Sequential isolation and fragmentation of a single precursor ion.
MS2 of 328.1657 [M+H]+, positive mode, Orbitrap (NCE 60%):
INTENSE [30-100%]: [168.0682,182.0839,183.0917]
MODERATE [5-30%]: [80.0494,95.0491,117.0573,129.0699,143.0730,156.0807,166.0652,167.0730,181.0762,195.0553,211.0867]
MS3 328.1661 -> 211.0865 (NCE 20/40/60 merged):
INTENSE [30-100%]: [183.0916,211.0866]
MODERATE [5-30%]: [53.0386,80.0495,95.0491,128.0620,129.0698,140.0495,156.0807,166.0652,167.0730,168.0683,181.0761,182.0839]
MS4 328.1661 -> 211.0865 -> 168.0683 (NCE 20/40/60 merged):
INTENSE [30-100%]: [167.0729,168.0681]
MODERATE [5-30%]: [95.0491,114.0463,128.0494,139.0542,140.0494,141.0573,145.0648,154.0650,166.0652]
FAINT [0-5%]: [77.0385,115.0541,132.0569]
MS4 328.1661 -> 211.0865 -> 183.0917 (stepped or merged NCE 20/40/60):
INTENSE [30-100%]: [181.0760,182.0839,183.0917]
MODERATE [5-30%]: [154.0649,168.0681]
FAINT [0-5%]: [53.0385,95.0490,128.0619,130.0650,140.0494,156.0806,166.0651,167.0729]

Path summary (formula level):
C18H22N3O3+ -(C5H11NO2)-> C13H11N2O+ -(C2H3O)-> C11H8N2+
C18H22N3O3+ -(C5H11NO2)-> C13H11N2O+ -(CO)-> C12H11N2+
What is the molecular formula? C18H21N3O3
In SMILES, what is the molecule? O=C(NCC1COCCO1)c1cnn(-c2ccccc2)c1C1CC1
